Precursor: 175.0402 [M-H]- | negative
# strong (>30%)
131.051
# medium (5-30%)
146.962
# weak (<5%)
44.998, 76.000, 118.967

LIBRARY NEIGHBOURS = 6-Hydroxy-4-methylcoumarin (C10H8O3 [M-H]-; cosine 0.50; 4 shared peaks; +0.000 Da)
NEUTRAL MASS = 176.0473
CANDIDATE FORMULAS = C10H8O3 (+0.8 ppm), C8H10F2S (+2.0 ppm)
FORMULA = C10H8O3
FRAGMENTS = 131.051 C9H7O-; 44.998 CHO2-
NEUTRAL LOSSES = CO2 (carbon dioxide) to 131.051
SMILES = Cc1cccc2cc(C(=O)O)oc12
INSTRUMENT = Orbitrap ID-X
COLLISION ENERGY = 20% (normalized)
